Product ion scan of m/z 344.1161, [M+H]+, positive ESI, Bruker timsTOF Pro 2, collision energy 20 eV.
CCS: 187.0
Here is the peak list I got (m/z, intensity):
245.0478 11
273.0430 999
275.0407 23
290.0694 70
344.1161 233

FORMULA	C18H18ClN3O2
SMILES	N(C(=O)c1ccncc1Cl)c1cc(C(=O)NCC2CC2)ccc1C
NAME	3-chloro-N-{5-[(cyclopropylmethyl)carbamoyl]-2-methylphenyl}pyridine-4-carboxamide
